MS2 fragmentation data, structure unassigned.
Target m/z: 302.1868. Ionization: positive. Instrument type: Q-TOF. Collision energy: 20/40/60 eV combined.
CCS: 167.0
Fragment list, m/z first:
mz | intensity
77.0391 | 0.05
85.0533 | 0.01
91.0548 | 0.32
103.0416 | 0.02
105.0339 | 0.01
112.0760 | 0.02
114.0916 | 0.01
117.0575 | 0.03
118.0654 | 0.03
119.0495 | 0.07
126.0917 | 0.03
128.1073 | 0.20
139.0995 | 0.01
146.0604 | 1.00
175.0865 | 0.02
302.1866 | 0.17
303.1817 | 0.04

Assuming [M+H]+, subtracting the adduct gives 302.1868 - 1.0073 = 301.1795 Da for the neutral.
15 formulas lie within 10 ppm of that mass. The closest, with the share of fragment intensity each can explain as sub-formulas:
C8H25FN7O2P +1.3 ppm, 85%
C17H23N3O2 +1.6 ppm, 96%
C10H20FN9O +6.8 ppm, 44%
The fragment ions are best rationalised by C17H23N3O2 (delta +1.6 ppm, RDBE 8).
Peak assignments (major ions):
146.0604 C9H8NO+, loss of C8H16N2O
128.1073 C7H14NO+, loss of C10H10N2O
119.0495 C8H7O+, loss of C9H17N3O
91.0548 C7H7+, loss of C10H17N3O2; benzyl/tropylium
77.0391 C6H5+, loss of C11H19N3O2; phenyl
Assign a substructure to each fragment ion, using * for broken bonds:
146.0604 *Cc1ccc(OC)c(C#N)c1
128.1073 *C1CN(C2CC2)CCO1
119.0495 *Cc1ccc(OC)c(*)c1
Compound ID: 5-({[(4-cyclopropylmorpholin-2-yl)methyl]amino}methyl)-2-methoxybenzonitrile; molecular formula C17H23N3O2; SMILES COc1ccc(CNCC2CN(C3CC3)CCO2)cc1C#N
